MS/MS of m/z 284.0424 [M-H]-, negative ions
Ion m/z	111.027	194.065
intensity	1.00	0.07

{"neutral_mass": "285.0493", "candidate_formulas": "C8H12FNO9 (+0.2 ppm), C12H7N5O4 (-0.4 ppm), C12H15NO3S2 (+1.2 ppm), C10H12FN5S2 (-7.5 ppm); 38 CHNOPSFCl formulas within 10 ppm", "formula": "C12H15NO3S2", "fragments": "194.065 C10H12NOS-; 111.027 C6H7S-", "groups": "carboxylic acid, amide, thioether, thiophene", "smiles": "CCc1ccc(C(=O)NC2(C(=O)O)CCSC2)s1", "name": "3-(5-ethylthiophene-2-amido)thiolane-3-carboxylic acid", "instrument": "Bruker timsTOF Pro 2", "collision_energy": "40 eV"}
